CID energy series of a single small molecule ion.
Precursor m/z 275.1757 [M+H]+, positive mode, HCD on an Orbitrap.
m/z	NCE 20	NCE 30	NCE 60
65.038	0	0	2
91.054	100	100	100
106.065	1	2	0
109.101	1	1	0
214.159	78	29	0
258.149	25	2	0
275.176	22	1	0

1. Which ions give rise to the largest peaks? 258.149 C16H20NO2+, 214.159 C15H20N+, 91.054 C7H7+
2. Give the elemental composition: C16H22N2O2
3. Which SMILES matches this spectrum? NC12CCCC(NC(=O)OCc3ccccc3)(CC1)C2
